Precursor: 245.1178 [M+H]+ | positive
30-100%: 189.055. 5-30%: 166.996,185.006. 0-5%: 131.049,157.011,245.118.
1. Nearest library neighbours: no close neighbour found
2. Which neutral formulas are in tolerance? C8H16N6OS (-0.4 ppm), C7H18ClFN4O2 (+1.2 ppm), C6H18FN4O3P (+1.9 ppm), C15H16O3 (+2.4 ppm); 7 CHNOPSFCl formulas within 5 ppm
3. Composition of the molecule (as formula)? C15H16O3
4. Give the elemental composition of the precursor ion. C15H17O3+
5. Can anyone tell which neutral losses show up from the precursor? C4H8 (butene) to 189.055
6. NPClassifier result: Shikimates and Phenylpropanoids > Coumarins
7. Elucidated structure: COc1ccc2ccc(=O)oc2c1CC=C(C)C
8. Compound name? Osthole
9. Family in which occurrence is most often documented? Apiaceae
10. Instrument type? Orbitrap ID-X
11. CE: 20% (normalized)
